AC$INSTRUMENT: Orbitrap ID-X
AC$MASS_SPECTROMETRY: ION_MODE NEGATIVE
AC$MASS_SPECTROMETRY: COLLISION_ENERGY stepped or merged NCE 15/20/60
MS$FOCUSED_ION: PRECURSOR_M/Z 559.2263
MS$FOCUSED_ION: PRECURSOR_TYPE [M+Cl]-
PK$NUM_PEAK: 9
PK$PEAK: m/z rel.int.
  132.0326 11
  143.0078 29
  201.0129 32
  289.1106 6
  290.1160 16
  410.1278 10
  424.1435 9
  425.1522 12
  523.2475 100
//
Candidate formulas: C27H36N6O3S (-0.1 ppm), C23H41FN2O8S (+0.3 ppm), C17H37N10O7P (-2.9 ppm); 150 CHNOPSFCl formulas within 5 ppm. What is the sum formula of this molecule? C27H36N6O3S. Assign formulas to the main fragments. 523.2475 C27H35N6O3S-. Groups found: tertiary amine, aniline nitrogen, sulfonamide, benzene ring, pyrrolidine, pyrimidine. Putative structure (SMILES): O=S(=O)(NC(C)(C)C)c1cccc(Nc2nc(Nc3ccc(OCCN4CCCC4)cc3)ncc2C)c1. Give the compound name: Fedratinib.
